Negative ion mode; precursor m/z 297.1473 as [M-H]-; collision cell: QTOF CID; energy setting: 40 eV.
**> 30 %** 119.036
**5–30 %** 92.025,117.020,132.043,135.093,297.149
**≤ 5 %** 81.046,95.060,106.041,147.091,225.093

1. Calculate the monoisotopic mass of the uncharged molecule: 298.1542
2. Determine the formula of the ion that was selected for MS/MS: C15H17N6O-
3. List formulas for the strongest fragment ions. 135.093 C8H11N2-, 119.036 C5H3N4-, 117.020 C5HN4-, 92.025 C4H2N3-
4. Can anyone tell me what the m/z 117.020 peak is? C5HN4-
5. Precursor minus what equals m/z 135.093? C7H6N4O
6. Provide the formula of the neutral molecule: C15H18N6O
7. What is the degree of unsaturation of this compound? 10
8. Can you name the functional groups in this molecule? aniline nitrogen, nitrile, pyrazole
9. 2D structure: n1cc(NCC2CCOC2c2cnn(CC)c2)ncc1C#N
